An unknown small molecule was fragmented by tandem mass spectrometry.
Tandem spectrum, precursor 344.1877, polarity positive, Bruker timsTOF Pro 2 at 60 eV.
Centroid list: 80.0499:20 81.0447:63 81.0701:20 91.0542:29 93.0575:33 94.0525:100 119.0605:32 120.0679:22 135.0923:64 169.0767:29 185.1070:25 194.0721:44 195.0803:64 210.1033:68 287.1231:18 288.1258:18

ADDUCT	[M+H]+
FORMULA	C21H21N5
SMILES	Cc1cc(C)c2ncc(C#N)c(N3CCc4c(ncn4C4CC4)C3)c2c1
